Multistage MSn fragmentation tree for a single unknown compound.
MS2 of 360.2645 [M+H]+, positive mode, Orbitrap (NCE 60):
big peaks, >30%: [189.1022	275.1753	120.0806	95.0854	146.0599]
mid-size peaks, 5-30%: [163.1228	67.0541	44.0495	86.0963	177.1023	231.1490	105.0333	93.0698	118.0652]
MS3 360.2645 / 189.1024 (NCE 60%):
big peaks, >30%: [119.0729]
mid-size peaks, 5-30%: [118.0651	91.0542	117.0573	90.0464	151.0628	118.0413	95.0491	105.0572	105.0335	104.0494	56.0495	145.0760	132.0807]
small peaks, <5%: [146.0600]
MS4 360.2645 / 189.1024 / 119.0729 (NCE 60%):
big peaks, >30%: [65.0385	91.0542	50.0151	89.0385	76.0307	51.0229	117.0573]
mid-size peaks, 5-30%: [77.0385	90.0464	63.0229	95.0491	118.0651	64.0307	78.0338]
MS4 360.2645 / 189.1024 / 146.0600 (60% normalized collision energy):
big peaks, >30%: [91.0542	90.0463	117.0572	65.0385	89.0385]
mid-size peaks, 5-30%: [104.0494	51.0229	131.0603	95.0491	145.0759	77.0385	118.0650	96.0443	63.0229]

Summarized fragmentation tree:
C21H34N3O2+, minus C10H21NO gives C11H13N2O+, minus C3H4NO gives C8H9N+
C21H34N3O2+, minus C10H21NO gives C11H13N2O+, minus C2H5N gives C9H8NO+
Formula	C21H33N3O2
Smiles	CC(C)N1CCN(c2ccc(C(=O)NCC3CCCCC3O)cc2)CC1
